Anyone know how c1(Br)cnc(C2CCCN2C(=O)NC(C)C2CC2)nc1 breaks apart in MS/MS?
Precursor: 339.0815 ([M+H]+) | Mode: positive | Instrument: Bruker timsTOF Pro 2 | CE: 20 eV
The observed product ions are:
intense, >30%: 228.014 [C8H11BrN3+]	253.993 [C9H9BrN3O+]
moderate, 5-30%: 271.019 [C9H12BrN4O+]	339.082 [C14H20BrN4O+]
